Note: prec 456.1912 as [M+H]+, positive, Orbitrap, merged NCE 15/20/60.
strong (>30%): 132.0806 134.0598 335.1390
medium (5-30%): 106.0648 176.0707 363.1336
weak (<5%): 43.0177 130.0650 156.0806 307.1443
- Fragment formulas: 363.1336 C21H19N2O4+; 335.1390 C20H19N2O3+; 176.0707 C10H10NO2+; 134.0598 C8H8NO+; 132.0806 C9H10N+
- Note: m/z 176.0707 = C10H10NO2+
- Deduce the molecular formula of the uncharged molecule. C27H25N3O4
- Degrees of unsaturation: 17
- Identify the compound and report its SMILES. CC(=O)N1CC(C(=O)N2c3ccccc3CCC2C(=O)Nc2ccccc2)Oc2ccccc21
